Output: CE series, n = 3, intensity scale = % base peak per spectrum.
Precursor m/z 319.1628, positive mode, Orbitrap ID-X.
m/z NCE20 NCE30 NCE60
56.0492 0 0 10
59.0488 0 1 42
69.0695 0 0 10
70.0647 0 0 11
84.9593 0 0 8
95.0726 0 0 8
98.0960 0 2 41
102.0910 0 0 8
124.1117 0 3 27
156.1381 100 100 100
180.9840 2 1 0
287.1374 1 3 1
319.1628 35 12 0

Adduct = [M+H]+
Fragments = 156.1381 C9H18NO+, 124.1117 C8H14N+, 98.0960 C6H12N+, 70.0647 C4H8N+, 59.0488 C3H7O+
Formula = C15H21F3N2O2
Smiles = N1(CCOC)CCC(COc2cccc(C(F)(F)F)n2)CC1
Name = 2-{[1-(2-methoxyethyl)piperidin-4-yl]methoxy}-6-(trifluoromethyl)pyridine
